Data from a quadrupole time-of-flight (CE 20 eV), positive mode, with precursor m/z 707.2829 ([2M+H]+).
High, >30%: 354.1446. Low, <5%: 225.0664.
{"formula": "C19H19N3O4", "name": "1-[3-(pyridine-2-amido)benzoyl]piperidine-2-carboxylic acid", "smiles": "O=C(Nc1cccc(C(=O)N2CCCCC2C(=O)O)c1)c1ccccn1"}
